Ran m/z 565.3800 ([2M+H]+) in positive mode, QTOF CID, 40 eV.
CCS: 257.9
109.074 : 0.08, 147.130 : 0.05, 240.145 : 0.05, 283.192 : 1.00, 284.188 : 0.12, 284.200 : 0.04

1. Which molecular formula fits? C14H23FN4O
2. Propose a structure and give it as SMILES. Cc1n[nH]c(C)c1CC(=O)N1CCN(CCCF)CC1
